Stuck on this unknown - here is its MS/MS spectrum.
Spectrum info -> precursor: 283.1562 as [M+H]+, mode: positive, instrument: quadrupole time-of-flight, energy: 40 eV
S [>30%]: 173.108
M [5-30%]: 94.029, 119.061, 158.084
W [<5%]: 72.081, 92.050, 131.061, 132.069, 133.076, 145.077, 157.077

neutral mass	282.1481
formula	C16H18N4O
smiles	CC(C)C(NC(=O)c1ccc[nH]1)c1nc2ccccc2[nH]1
